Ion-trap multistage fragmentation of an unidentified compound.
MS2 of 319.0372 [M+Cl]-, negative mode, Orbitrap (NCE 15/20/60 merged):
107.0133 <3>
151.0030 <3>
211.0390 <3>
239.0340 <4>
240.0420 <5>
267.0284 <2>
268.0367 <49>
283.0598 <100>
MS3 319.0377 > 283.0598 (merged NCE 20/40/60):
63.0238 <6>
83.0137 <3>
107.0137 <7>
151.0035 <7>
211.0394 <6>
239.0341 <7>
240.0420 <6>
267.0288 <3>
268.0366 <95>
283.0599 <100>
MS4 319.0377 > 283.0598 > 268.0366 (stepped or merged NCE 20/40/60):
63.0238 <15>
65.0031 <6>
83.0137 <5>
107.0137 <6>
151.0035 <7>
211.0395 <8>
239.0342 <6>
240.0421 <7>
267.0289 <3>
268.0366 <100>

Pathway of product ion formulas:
C16H12ClO5- -(ClH)-> C16H11O5- -(CH3)-> C15H8O5-
Q: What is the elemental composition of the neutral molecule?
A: C16H12O5
Q: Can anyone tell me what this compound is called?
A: acacetin
Q: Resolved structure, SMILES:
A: COc1ccc(-c2cc(=O)c3c(O)cc(O)cc3o2)cc1
Q: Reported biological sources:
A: Ginkgo biloba, Carthamus tinctorius, Volkameria inermis and 106 more
